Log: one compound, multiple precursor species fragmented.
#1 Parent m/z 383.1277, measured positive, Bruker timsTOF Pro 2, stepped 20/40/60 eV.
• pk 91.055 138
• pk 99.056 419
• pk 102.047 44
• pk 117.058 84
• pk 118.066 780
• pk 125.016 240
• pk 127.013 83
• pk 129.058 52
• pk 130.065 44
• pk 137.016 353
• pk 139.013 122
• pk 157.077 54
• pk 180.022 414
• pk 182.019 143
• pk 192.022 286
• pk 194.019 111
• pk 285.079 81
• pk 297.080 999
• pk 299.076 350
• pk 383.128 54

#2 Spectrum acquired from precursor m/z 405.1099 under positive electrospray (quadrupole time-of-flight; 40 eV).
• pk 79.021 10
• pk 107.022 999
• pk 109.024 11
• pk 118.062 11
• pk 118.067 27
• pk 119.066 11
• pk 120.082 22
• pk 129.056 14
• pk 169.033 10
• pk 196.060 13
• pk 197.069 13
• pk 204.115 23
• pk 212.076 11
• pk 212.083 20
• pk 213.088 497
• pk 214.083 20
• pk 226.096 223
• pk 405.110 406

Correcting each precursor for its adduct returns 382.1204 from 383.1277 as [M+H]+, 382.1207 from 405.1099 as [M+Na]+.
1. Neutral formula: C20H19ClN4O2
2. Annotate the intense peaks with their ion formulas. from the [M+H]+ precursor, 297.080 C17H14ClN2O+, 192.022 C10H7ClNO+, 180.022 C9H7ClNO+, 118.066 C8H8N+, 99.056 C4H7N2O+
3. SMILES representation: O=C1NCCN1Cc1ccccc1NCc1ncc(-c2ccccc2Cl)o1
